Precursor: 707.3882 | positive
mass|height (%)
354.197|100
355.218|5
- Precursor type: [2M+H]+
- Monoisotopic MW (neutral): 353.1903
- MolecularFormula: C21H24FN3O
- Instrument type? Bruker timsTOF Pro 2
- Energy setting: 40 eV
- Collision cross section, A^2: 276.5
